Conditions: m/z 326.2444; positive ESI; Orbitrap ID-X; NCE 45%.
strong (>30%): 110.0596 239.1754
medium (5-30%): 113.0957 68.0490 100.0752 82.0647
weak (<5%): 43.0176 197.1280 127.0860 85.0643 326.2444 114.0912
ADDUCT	[M+H]+
NEUTRAL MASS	325.2365
FORMULA	C17H31N3O3
DIAGNOSTIC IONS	100.0752 = methylene-morpholinium
SMILES	CC(NC1CC(=O)N(CCN2CCOCC2)C1)C1(C)CCCO1
